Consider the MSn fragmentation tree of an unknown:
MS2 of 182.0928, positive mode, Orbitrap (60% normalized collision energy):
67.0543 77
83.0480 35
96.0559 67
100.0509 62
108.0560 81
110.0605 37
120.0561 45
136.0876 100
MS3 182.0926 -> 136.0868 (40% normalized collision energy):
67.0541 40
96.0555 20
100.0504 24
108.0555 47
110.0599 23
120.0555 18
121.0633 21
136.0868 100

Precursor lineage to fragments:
C8H12N3O2+ -(CH2O2)-> C7H10N3+
adduct: [M+H]+
formula: C8H11N3O2
smiles: c12nncn1CCC(C(=O)O)CC2
